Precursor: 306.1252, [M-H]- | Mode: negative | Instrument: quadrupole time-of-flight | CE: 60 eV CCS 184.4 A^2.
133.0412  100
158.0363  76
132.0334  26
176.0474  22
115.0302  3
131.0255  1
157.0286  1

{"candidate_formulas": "C11H22F4NO2P (+0.2 ppm), C18H17N3O2 (+1.3 ppm), C10H18F5N3O2 (+1.8 ppm), C8H18FN9OS (-4.7 ppm), C13H17F4N3O (+5.5 ppm); 31 CHNOPSFCl formulas within 10 ppm", "formula": "C18H17N3O2", "fragments": "158.0363 C8H4N3O-, 133.0412 C7H5N2O-, 132.0334 C7H4N2O-", "smiles": "[nH]1c(=O)[nH]c2cc(C(=O)NC3(C)Cc4ccccc4C3)ccc12"}
